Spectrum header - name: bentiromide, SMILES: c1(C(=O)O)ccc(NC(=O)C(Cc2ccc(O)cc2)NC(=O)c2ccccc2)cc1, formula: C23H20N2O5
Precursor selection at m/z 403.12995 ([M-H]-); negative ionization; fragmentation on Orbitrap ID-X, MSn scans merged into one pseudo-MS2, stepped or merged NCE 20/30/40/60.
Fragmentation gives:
Abundant (over 30%): 92.05040	136.04029	403.12883
Less abundant (5 to 30%): 116.05054	160.04033	266.08153	282.07623	297.08719
Low abundance (up to 5%): 115.04270	131.03761	145.02941
